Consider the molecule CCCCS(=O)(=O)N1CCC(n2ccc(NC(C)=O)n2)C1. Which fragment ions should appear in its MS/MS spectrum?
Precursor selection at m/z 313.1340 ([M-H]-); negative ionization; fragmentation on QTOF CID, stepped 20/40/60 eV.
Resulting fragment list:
strong (>30%): 82.0410 [C3H4N3-] 108.0192 [C4H2N3O-] 124.0528 [C5H6N3O-] 313.1350 [C13H21N4O3S-]
medium (5-30%): 82.0460 136.0447 [C4H10NO2S-] 193.1079 [C9H13N4O-]
weak (<5%): 67.0305 [C3H3N2-] 78.9737 [HNO2S-] 79.9814 [H2NO2S-] 81.0351 121.0339 [C4H9O2S-] 123.0474 [C4H11O2S-] 136.0403 271.1225 [C11H19N4O2S-]
Collision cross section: 171.0
